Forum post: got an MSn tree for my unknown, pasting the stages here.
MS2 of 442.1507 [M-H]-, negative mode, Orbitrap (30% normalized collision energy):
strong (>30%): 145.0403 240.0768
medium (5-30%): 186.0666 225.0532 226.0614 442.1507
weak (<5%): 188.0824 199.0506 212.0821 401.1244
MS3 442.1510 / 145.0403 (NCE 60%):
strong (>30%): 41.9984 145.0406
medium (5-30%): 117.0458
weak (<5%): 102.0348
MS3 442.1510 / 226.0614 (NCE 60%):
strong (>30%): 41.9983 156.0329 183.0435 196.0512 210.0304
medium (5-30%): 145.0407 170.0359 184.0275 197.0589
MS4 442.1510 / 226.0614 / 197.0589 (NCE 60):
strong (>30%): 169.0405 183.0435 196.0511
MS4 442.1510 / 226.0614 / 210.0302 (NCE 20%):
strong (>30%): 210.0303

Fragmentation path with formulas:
C24H20N5O4-, minus C16H15N3O3 gives C8H5N2O-
C24H20N5O4-, minus C12H12N2O2 gives C12H8N3O2-, minus CHO gives C11H7N3O-
C24H20N5O4-, minus C12H12N2O2 gives C12H8N3O2-, minus CH4 gives C11H4N3O2-
formula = C24H21N5O4
class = Organoheterocyclic compounds > Diazanaphthalenes > Benzodiazines
np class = Alkaloids; Anthranilic acid alkaloids; Quinazoline alkaloids
smiles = CC1C(=O)N2c3ccccc3C3(O)CC4C(=O)NC(C)(c5nc6ccccc6c(=O)n54)N1C23
name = BRD-K35234321-001-01-9
main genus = Aspergillus
